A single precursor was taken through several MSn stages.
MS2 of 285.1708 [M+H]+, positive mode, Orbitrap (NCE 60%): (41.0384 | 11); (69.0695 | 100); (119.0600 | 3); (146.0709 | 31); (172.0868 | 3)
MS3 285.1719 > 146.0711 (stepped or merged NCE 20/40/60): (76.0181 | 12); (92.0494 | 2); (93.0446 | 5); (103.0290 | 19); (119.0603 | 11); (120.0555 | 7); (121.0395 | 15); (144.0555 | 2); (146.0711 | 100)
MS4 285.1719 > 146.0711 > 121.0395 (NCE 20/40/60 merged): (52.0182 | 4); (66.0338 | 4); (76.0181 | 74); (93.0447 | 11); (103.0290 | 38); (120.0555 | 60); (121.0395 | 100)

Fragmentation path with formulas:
C16H21N4O+ -(C8H13NO)-> C8H8N3+
What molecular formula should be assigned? C16H20N4O
Inferred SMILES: N#Cc1cccc(N2CCN(C(=O)C3CCCC3)CC2)n1
